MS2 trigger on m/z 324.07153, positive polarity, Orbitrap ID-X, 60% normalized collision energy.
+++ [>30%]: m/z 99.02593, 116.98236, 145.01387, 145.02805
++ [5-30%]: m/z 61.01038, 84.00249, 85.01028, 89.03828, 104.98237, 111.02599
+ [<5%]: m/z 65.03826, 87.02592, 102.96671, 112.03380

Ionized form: [M+H]+
What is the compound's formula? C15H17NO3S2
Elucidated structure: O=C(NCC1(O)CSCCSC1)c1cc2ccccc2o1
